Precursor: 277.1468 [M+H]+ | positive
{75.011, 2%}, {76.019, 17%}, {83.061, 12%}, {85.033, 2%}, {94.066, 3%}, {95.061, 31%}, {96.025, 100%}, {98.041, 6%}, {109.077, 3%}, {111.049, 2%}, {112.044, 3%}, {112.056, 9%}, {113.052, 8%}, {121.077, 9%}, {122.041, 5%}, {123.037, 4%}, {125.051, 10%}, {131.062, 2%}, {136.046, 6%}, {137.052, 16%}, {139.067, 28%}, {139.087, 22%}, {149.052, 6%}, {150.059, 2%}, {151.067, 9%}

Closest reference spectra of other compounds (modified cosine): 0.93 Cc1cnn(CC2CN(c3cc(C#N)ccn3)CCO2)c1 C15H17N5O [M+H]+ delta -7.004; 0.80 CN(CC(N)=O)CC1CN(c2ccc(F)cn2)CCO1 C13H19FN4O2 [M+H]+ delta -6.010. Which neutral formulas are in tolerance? C14H17FN4O (+3.2 ppm), C13H22ClFN2O (-3.4 ppm), C14H20N4S (-4.9 ppm); 17 CHNOPSFCl formulas within 10 ppm. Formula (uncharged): C14H17FN4O. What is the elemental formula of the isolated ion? C14H18FN4O+. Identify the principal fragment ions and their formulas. 139.087 C7H11N2O+, 139.067 C7H8FN2+, 137.052 C7H6FN2+, 96.025 C5H3FN+, 83.061 C4H7N2+. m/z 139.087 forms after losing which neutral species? C7H7FN2. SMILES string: Cc1cnn(CC2CN(c3ccc(F)cn3)CCO2)c1. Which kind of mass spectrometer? Bruker timsTOF Pro 2. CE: 60 eV. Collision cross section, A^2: 157.3.
